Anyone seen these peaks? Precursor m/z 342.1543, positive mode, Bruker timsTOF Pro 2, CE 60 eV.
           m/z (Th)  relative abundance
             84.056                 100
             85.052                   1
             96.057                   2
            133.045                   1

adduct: [M+H]+
neutral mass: 341.1463
candidate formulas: C10H24FN7OS2 (+0.7 ppm), C15H18F3N5O (+2.0 ppm), C11H25FN5O2PS (+5.8 ppm); 43 CHNOPSFCl formulas within 10 ppm
formula: C15H18F3N5O
fragments: 84.056 C3H6N3+
smiles: CN(Cc1ncnn1C)C(=O)NCCc1ccc(C(F)(F)F)cc1
